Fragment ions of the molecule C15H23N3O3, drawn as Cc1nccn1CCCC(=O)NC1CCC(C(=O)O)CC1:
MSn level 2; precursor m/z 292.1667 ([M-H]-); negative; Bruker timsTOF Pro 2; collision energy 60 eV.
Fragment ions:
+++ (> 30 %):
81.0465
++ (5–30 %):
124.0761, 142.0872
